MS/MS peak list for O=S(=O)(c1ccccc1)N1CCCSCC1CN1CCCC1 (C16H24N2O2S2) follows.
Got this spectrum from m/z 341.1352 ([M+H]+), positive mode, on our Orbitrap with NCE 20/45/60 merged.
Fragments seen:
S (over 30%): 110.096 [C7H12N+] 171.002 341.135 [C16H25N2O2S2+]
M (5 to 30%): 61.010 [C2H5S+] 68.049 [C4H6N+] 69.057 [C4H7N+] 77.038 [C6H5+] 84.080 [C5H10N+] 87.026 [C4H7S+] 95.049 96.080 [C6H10N+] 100.021 [C4H6NS+] 102.037 [C4H8NS+] 105.044 128.052 [C6H10NS+] 129.060 [C6H11NS+] 141.000 [C6H5O2S+] 184.042 [C8H10NO2S+] 214.044 270.061 [C12H16NO2S2+]
